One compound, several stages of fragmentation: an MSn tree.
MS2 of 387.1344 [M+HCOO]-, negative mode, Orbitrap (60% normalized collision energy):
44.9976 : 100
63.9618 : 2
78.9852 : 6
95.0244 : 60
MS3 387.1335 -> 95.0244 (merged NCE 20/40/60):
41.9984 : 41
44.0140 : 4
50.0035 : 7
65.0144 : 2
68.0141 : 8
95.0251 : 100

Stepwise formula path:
C15H23N4O6S- -(C11H20N2O5S)-> C4H3N2O-
1. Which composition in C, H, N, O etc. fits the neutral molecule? C14H22N4O4S
2. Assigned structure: CN(CC(=O)NC1CCC(Oc2ncccn2)CC1)S(C)(=O)=O
